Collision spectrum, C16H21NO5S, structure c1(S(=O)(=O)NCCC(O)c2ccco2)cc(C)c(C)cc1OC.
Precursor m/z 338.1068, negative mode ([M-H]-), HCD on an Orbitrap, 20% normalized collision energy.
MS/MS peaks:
mz,intensity,formula
338.1058,999,C16H20NO5S-
270.0794,202,C12H16NO4S-
214.0534,97,C9H12NO3S-
